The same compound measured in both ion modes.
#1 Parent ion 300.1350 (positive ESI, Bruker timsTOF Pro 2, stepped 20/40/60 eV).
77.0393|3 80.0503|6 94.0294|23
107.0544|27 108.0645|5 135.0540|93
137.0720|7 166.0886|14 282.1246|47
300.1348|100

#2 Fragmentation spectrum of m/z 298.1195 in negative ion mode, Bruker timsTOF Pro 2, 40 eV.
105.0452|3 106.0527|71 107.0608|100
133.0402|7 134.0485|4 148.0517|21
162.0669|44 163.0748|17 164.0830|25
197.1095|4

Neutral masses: 299.1277 from 300.1350 as [M+H]+, 299.1268 from 298.1195 as [M-H]-.
Q: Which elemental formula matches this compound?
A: C16H17N3O3
Q: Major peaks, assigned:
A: from the [M-H]- precursor, 164.0830 C8H10N3O-, 162.0669 C8H8N3O-, 148.0517 C7H6N3O-, 133.0402 C7H5N2O-, 107.0608 C6H7N2-
Q: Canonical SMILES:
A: Cc1ncc(C(=O)N(C)Cc2ccc(C(=O)O)cc2)c(C)n1
